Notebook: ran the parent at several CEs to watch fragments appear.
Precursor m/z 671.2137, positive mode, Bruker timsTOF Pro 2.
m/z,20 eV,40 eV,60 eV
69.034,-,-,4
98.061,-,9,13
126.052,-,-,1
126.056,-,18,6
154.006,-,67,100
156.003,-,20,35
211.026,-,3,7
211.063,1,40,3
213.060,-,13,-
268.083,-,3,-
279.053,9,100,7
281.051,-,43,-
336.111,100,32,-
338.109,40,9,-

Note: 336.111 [C16H19ClN3O3+] is the top peak at low CE, replaced by 154.006 [C7H5ClNO+] once the energy is high.
Fragmented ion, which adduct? [2M+H]+
Assigned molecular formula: C16H18ClN3O3
Best-matching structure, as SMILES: O=C(CNC(=O)C1CC1)Nc1ccc(C(=O)NC2CC2)c(Cl)c1
